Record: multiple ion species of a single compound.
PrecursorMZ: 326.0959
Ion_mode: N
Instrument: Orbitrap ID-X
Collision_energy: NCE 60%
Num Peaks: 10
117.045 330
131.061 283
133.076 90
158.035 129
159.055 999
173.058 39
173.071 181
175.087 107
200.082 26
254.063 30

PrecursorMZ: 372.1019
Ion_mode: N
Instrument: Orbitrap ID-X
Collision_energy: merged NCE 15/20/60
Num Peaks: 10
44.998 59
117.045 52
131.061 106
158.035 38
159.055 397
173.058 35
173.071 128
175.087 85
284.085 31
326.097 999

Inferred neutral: 327.1032 from 326.0959 as [M-H]-; 327.1037 from 372.1019 as [M+HCOO]-
Q: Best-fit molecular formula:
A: C17H17N3O2S
Q: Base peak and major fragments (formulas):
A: from the [M-H]- precursor, 175.087 C10H11N2O-, 173.071 C10H9N2O-, 159.055 C9H7N2O-, 131.061 C8H7N2-, 117.045 C7H5N2-
Q: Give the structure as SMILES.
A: CC(=O)Nc1ccc(C2=NN(C(C)=O)C(c3cccs3)C2)cc1
